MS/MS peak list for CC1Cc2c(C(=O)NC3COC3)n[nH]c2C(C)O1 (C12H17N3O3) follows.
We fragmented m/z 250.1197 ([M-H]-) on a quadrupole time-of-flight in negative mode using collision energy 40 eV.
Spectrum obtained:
[
107.061[100%]
132.057[6%]
151.088[18%]
176.082[25%]
]
